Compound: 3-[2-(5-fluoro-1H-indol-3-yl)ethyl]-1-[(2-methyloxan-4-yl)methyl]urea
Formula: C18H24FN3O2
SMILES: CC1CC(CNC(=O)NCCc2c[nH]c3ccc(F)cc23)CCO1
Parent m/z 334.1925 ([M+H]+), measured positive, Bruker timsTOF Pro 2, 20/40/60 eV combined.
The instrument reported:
(95.0862, 96)[C7H11+] (113.0968, 34)[C7H13O+] (115.0549, 70) (130.1238, 116)[C7H16NO+] (135.0611, 40) (142.0657, 30) (156.1025, 40)[C8H14NO2+] (161.0640, 62)[C10H8FN+] (162.0719, 1000)[C10H9FN+] (179.0984, 130)[C10H12FN2+] (205.0784, 26)[C11H10FN2O+] (334.1930, 143)[C18H25FN3O2+]
Ion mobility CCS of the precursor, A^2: 174.5
